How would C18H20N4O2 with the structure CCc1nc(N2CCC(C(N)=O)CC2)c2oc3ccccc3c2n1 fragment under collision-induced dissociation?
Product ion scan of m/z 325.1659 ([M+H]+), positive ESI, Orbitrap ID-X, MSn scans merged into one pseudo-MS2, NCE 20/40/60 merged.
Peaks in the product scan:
69.0697[23] "C5H9+"
104.0493[33]
112.0755[25] "C6H10NO+"
159.0551[23]
160.0391[80]
169.0395[34] "C10H5N2O+"
197.0708[51] "C12H9N2O+"
198.0786[23] "C12H10N2O+"
199.0864[29] "C12H11N2O+"
214.0974[93] "C12H12N3O+"
226.0975[164] "C13H12N3O+"
227.1053[22]
252.1130[59] "C15H14N3O+"
280.1444[67] "C17H18N3O+"
308.1392[30] "C18H18N3O2+"
325.1656[999] "C18H21N4O2+"
